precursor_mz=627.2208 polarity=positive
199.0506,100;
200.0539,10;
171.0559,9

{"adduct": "[2M+H]+", "formula": "C16H15N3O4", "smiles": "O=C(O)C1CCCN1C(=O)c1cccc(Oc2cnccn2)c1", "instrument": "Bruker timsTOF Pro 2", "collision_energy": "60 eV", "ccs": "238.9"}
